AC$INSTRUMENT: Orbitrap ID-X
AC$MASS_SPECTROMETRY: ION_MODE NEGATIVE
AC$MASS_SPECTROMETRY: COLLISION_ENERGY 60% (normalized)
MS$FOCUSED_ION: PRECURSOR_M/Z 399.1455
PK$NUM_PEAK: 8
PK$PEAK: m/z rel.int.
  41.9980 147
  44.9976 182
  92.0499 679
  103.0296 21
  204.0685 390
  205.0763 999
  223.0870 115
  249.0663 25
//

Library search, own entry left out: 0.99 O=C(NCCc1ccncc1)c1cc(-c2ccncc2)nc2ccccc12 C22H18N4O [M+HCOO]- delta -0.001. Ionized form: [M+HCOO]-. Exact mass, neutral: 354.1481. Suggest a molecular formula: C22H18N4O. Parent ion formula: C23H19N4O3-. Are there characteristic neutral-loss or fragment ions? 41.9980 = cyanate. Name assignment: 2-(pyridin-2-yl)-N-[2-(pyridin-4-yl)ethyl]quinoline-4-carboxamide. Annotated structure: O=C(NCCc1ccncc1)c1cc(-c2ccccn2)nc2ccccc12.
